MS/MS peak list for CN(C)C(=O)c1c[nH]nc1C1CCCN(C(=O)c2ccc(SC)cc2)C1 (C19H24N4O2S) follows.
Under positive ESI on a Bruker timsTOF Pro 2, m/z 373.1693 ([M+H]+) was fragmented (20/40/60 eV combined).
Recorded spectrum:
- mz[77.0384] = 23
- mz[79.0541] = 65
- mz[123.0264] = 118
- mz[151.0218] = 1000
- mz[153.0176] = 49
- mz[205.1451] = 56
- mz[373.1694] = 322
Collision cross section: 190.6
